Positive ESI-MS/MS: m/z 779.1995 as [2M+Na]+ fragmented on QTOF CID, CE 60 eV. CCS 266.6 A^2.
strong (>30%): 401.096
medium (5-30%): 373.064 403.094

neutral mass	378.1050
formula	C18H19FN2O4S
rdbe	10
